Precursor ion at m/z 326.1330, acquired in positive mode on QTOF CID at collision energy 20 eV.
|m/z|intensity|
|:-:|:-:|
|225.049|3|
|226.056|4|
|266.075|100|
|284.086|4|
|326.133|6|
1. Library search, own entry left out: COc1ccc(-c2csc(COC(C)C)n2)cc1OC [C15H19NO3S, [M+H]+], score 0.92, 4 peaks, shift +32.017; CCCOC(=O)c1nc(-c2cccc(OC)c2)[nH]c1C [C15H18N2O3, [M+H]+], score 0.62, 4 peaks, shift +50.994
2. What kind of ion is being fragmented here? [M+H]+
3. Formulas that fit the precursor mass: C16H24NO2PS (-2.5 ppm), C18H19N3OS (+2.6 ppm), C23H16FN (-2.9 ppm), C11H16FN9S (+7.3 ppm); 47 CHNOPSFCl formulas within 10 ppm
4. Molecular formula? C18H19N3OS
5. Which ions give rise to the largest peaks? 284.086 C15H14N3OS+, 266.075 C15H12N3S+, 226.056 C13H10N2S+, 225.049 C13H9N2S+
6. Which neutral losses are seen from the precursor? C3H6 (propene) to 284.086
7. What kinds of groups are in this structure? nitrile, benzene ring, indole, thiazole
8. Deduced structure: c1cccc2c(-c3csc(COC(C)C)n3)cn(CCC#N)c12
